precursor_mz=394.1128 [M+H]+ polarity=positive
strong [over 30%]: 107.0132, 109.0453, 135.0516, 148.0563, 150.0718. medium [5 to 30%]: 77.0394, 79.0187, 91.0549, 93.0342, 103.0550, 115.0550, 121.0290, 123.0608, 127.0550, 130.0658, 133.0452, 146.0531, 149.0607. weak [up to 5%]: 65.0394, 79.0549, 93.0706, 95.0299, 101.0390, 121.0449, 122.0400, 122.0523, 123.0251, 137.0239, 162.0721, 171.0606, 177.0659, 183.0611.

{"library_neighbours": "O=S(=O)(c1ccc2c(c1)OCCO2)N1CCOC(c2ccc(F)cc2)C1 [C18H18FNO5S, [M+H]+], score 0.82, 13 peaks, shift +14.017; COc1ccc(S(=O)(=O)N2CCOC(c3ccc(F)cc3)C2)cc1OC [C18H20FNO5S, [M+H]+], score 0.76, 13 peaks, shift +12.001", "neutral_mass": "393.1046", "candidate_formulas": "C17H14F3N5O3 (+1.7 ppm), C19H20FNO5S (+2.3 ppm), C14H18F3N5O3S (-6.9 ppm), C13H19N3O11 (+9.1 ppm); 146 CHNOPSFCl formulas within 10 ppm", "formula": "C19H20FNO5S", "diagnostic_ions": "109.0453 = fluorobenzyl", "smiles": "O=S(=O)(c1ccc2c(c1)OCCCO2)N1CCOC(c2ccc(F)cc2)C1", "instrument": "Bruker timsTOF Pro 2", "collision_energy": "60 eV", "ccs": "191.7"}
